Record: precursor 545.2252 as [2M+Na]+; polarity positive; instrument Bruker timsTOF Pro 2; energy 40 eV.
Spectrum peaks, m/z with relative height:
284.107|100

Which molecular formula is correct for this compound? C12H17F2NO3. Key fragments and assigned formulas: 284.107 C12H17F2NNaO3+. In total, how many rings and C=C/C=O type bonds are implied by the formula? 4.
